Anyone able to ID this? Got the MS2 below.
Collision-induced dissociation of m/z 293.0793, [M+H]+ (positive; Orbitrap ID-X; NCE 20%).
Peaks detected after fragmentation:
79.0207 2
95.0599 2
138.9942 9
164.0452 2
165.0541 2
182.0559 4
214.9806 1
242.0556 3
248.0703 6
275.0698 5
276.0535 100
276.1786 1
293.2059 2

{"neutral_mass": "292.0727", "precursor_ion": "C13H14ClN4O2+", "fragments": "276.0535 C13H11ClN3O2+, 275.0698 C13H12ClN4O+, 138.9942 C7H4ClO+", "neutral_losses": "H3N (ammonia) to 276.0535; H2O (water) to 275.0698", "formula": "C13H13ClN4O2", "rdbe": "9", "groups": "amide; benzene ring; pyrazole; aryl chloride", "smiles": "CCn1cc(NC(=O)c2ccc(Cl)cc2)c(C(N)=O)n1"}
